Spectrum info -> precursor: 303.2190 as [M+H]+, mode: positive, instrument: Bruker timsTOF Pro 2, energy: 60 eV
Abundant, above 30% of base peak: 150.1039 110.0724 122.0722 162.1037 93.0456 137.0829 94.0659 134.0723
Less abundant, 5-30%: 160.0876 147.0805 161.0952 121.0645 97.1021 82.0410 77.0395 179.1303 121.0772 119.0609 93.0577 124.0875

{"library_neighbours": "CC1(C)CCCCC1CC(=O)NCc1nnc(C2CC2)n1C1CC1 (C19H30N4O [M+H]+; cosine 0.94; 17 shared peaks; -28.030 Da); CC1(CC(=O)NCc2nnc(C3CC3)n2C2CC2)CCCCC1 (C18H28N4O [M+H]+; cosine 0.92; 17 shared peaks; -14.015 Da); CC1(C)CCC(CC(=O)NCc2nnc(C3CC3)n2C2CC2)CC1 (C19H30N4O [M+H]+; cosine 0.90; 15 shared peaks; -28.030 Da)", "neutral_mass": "302.2107", "formula": "C17H26N4O", "smiles": "O=C(CC1CCCCC1)NCc1nnc(C2CC2)n1C1CC1"}
